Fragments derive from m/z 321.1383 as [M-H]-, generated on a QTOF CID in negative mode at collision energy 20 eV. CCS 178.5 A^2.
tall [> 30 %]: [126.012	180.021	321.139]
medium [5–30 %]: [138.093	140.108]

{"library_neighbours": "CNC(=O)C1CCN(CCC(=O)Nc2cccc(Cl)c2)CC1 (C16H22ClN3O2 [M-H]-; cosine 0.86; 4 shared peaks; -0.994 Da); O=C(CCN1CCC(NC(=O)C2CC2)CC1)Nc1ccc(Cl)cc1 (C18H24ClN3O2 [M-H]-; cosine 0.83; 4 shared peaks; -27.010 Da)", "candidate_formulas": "C14H24ClFN2O3 (-1.2 ppm), C15H22N4O2S (-2.4 ppm), C17H23ClN2O2 (+2.4 ppm), C23H18N2 (-4.4 ppm), C12H24Cl2N6 (+5.0 ppm); 38 CHNOPSFCl formulas within 10 ppm", "formula": "C17H23ClN2O2", "fragments": "180.021 C9H7ClNO-; 140.108 C8H14NO-; 138.093 C8H12NO-; 126.012 C6H5ClN-", "smiles": "O=C(CCN1CCCCC1C1(O)CC1)Nc1ccccc1Cl"}
